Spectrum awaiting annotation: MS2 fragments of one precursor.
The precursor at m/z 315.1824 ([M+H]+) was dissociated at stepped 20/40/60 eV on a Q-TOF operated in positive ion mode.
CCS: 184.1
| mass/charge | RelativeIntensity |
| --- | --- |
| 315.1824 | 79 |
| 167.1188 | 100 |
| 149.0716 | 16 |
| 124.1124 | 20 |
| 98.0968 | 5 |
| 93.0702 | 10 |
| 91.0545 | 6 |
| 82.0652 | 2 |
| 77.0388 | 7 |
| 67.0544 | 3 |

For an [M+H]+ ion, the uncharged species has mass 315.1824 - 1.0073 = 314.1751 Da.
The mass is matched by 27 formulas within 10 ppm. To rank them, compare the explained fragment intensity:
C14H23FN4O3 -0.9 ppm, 100%
C15H27N2O3P -2.6 ppm, 100%
C17H22N4O2 +2.7 ppm, 100%
C10H19FN10O +7.6 ppm, 100%
Candidate C17H22N4O2 preferred (+2.7 ppm, RDBE 9); candidates such as C14H23FN4O3 achieve the same coverage only with more heteroatom kinds.
Sub-formulas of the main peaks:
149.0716 C8H9N2O+, loss of C9H14N2O
124.1124 C8H14N+, loss of C9H9N3O2
93.0702 C7H9+, loss of C10H14N4O2
91.0545 C7H7+, loss of C10H16N4O2
77.0388 C6H5+, loss of C11H18N4O2; phenyl
Substructure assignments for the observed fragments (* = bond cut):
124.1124 *C1CC2CCC(C1)N2C
77.0388 *c1ccc(*)cc1
So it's COc1ccc(-c2nnc(NC3CC4CCC(C3)N4C)o2)cc1, which fits C17H22N4O2.
